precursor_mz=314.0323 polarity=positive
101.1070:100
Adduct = [M+H]+
Formula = C12H16BrN3S
Fragments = 101.1070 C5H13N2+
Smiles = CN1CCN(C(=S)Nc2ccc(Br)cc2)CC1
Instrument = Orbitrap ID-X
Collision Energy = 20% (normalized)
